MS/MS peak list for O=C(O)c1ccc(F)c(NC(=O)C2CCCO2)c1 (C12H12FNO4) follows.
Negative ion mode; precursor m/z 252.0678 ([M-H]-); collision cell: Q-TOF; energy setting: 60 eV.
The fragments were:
72.009	34
84.046	600
88.020	998
89.027	999
90.036	514
91.019	364
96.045	22
110.041	369
114.056	449
118.029	391
128.050	21
137.059	40
156.046	112
CCS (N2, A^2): 161.8
